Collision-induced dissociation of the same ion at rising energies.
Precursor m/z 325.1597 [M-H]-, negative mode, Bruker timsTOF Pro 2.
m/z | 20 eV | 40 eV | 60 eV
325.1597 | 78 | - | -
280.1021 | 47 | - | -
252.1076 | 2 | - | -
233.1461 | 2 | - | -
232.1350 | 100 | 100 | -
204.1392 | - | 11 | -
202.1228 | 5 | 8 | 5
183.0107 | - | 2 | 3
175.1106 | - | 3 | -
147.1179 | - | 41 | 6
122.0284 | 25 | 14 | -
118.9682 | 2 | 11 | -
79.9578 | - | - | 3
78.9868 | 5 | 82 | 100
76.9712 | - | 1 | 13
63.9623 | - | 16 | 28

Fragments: 280.1021 C14H18NO3S-, 204.1392 C13H18NO-, 147.1179 C11H15-, 122.0284 C3H8NO2S-, 118.9682 C2HNO3S-, 78.9868 CH3O2S-, 76.9712 CHO2S-, 63.9623 O2S-
Formula: C16H26N2O3S
Smiles: CN(C)S(=O)(=O)CC(=O)NCCc1ccc(C(C)(C)C)cc1
